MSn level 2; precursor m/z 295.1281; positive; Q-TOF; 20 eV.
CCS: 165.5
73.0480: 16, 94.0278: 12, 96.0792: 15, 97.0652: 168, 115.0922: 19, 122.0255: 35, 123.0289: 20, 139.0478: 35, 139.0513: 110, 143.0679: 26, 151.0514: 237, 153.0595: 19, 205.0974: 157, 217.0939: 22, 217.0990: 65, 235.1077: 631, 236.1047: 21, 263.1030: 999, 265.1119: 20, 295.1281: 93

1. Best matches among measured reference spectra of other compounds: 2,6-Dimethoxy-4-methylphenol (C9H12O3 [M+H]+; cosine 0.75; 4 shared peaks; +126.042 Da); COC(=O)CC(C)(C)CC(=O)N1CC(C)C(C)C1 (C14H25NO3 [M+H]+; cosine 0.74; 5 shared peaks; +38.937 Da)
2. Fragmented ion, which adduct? [M+H]+
3. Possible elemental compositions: C8H19N6O4P (+1.0 ppm), C14H18N2O5 (-2.5 ppm), C14H24ClFOS (-4.1 ppm), C10H19F5N2S (+6.5 ppm), C15H14N6O (-7.1 ppm); 34 CHNOPSFCl formulas within 10 ppm
4. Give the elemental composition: C14H18N2O5
5. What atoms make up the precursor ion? C14H19N2O5+
6. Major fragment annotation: 263.1030 C13H15N2O4+; 235.1077 C12H15N2O3+; 217.0990 C12H13N2O2+; 205.0974 C11H13N2O2+; 151.0514 C7H7N2O2+; 139.0513 C6H7N2O2+; 122.0255 C6H4NO2+; 97.0652 C6H9O+
7. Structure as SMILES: COC(=O)C1(CNC(=O)c2cccnc2O)CCOCC1
8. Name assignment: methyl 4-{[(2-hydroxypyridin-3-yl)formamido]methyl}oxane-4-carboxylate
